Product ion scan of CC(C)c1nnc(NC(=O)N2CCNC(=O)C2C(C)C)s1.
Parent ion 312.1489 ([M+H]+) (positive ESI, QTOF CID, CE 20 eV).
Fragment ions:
n	m/e	RelativeIntensity
1	98.097	2
2	115.124	36
3	141.103	100
4	143.119	9
5	144.060	18
6	169.098	15
7	170.039	26
8	213.081	3
9	284.155	26
10	312.150	31
CCS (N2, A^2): 177.1
